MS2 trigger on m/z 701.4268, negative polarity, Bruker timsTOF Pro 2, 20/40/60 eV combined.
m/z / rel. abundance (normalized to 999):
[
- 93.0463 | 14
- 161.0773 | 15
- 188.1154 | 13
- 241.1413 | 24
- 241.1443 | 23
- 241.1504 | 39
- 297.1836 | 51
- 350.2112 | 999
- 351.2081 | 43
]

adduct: [2M-H]-
neutral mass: 351.2171
formula: C19H25N7
fragments: 350.2112 C19H24N7-
smiles: CCc1nc(CN2Cc3cnn(-c4ccncc4)c3CC(C)(C)C2)n[nH]1
